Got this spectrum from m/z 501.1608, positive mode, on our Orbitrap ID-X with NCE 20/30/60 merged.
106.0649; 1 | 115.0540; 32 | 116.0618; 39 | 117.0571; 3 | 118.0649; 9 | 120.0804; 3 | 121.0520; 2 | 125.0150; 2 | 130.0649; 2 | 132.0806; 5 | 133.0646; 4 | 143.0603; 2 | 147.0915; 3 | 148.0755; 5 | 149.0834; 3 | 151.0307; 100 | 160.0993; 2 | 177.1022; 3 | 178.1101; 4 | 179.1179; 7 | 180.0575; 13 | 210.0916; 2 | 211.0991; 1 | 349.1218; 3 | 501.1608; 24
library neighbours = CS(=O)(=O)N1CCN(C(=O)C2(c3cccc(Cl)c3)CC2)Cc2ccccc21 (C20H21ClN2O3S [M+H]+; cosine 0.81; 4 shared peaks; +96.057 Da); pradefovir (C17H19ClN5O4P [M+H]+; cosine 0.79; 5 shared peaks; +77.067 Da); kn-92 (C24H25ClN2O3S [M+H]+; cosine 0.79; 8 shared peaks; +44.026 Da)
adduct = [M+H]+
formula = C26H29ClN2O4S
precursor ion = C26H30ClN2O4S+
fragments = 180.0575 C10H11ClN+, 151.0307 C9H8Cl+, 118.0649 C8H8N+, 116.0618 C9H8+, 115.0540 C9H7+
class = Sulfanilides
smiles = COc1ccc(S(=O)(=O)N(CCO)c2ccccc2CN(C)CC=Cc2ccc(Cl)cc2)cc1
name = kn-93
